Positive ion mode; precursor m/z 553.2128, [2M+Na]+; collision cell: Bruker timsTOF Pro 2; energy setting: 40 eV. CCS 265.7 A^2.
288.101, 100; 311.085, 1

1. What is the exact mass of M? 265.1114
2. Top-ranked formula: C14H16FNO3
3. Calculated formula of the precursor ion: C28H32F2N2NaO6+
4. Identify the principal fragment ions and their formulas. 288.101 C14H16FNNaO3+
